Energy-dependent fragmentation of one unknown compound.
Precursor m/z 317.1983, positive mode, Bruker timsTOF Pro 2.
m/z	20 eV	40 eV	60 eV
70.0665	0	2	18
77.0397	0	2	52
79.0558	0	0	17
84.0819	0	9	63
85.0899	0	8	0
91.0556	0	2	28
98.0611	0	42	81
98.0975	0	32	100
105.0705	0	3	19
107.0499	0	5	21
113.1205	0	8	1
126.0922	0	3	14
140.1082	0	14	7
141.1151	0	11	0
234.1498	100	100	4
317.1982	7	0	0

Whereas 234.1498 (C14H20NO2+) is the most intense fragment under gentle conditions, 98.0975 (C6H12N+) prevails under harsh ones.
Precursor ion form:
[M+H]+
Major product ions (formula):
234.1498 C14H20NO2+, 141.1151 C6H13N4+, 140.1082 C8H14NO+, 126.0922 C7H12NO+, 107.0499 C7H7O+, 105.0705 C8H9+, 98.0975 C6H12N+, 98.0611 C5H8NO+
Give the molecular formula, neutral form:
C17H24N4O2
Canonical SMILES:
Cn1cnnc1CN1CC(COc2ccccc2)OC(C)(C)C1
Which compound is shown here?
2,2-dimethyl-4-[(4-methyl-4H-1,2,4-triazol-3-yl)methyl]-6-(phenoxymethyl)morpholine
